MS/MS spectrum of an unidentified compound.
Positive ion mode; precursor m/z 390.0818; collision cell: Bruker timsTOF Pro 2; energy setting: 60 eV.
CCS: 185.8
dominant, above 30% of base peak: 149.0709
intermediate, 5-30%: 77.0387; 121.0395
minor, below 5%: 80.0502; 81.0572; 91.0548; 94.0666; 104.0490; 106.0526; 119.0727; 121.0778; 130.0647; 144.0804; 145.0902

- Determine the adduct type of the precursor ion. [M+H]+
- State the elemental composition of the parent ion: C18H21BrN3O2+
- Which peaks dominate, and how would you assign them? 149.0709 C8H9N2O+; 121.0395 C6H5N2O+; 77.0387 C6H5+
- Which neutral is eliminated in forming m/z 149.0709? C10H12BrNO
- Predicted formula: C18H20BrN3O2
- Rings/DBs: 10
- SMILES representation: O=C(c1[nH]nc2c1CCCC2)N1CCOC(c2cccc(Br)c2)C1
